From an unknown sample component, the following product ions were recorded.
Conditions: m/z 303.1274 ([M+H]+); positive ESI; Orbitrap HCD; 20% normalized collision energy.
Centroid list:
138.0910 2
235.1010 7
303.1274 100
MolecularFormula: C15H18N4OS. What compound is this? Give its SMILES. Cc1csc2c(N3CCN(C(=O)C4CC4)CC3)ncnc12.
